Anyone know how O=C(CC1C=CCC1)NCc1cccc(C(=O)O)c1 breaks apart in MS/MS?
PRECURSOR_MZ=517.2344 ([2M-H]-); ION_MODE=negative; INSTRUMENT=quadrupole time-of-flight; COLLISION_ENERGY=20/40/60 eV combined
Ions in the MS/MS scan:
124.076:4[C7H10NO-] 148.077:11[C9H10NO-] 214.124:17[C14H16NO-] 258.114:100[C15H16NO3-]
Collision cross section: 226.4
